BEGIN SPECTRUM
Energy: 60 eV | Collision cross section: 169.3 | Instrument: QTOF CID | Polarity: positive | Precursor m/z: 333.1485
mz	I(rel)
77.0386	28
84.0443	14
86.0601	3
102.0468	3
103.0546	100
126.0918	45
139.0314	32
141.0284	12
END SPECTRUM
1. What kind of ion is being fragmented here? [M+H]+
2. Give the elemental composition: C17H21ClN4O
3. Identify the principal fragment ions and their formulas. 139.0314 C8H8Cl+, 126.0918 C7H12NO+, 103.0546 C8H7+
4. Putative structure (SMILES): n1cnn(CCCC(=O)N(C2CC2)C(C)c2ccc(Cl)cc2)c1
5. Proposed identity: N-[1-(4-chlorophenyl)ethyl]-N-cyclopropyl-4-(1H-1,2,4-triazol-1-yl)butanamide
